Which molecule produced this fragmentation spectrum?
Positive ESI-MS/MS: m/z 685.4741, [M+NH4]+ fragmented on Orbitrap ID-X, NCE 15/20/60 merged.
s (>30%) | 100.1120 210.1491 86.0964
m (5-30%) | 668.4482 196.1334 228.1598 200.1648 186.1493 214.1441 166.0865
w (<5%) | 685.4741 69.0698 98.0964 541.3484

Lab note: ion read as [M+NH4]+, so M = 685.4741 - 18.0338 = 667.4403 Da.
Note: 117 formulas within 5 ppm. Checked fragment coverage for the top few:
C44H58FNO3 +0.3 ppm, 100%
C35H61N3O9 -0.8 ppm, 100%
C31H57F4N7O4 -0.8 ppm, 100%
C41H59F2NO4 -1.4 ppm, 100%
Candidate C35H61N3O9 preferred (-0.8 ppm, RDBE 7); candidates such as C44H58FNO3 achieve the same coverage only with more heteroatom kinds.
What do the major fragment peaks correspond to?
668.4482 C35H62N3O9+, loss of ammonia from the adduct (H3N)
86.0964 C5H12N+, loss of C30H53N3O9; leucine/isoleucine immonium
Identify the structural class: Peptidomimetics / Depsipeptides
Compound: CCC(C)C1C(=O)OC(C(C)C)C(=O)N(C)C(C(C)C)C(=O)OC(C(C)C)C(=O)N(C)C(C(C)C)C(=O)OC(CC(C)C)C(=O)N1C; Formula: C35H61N3O9
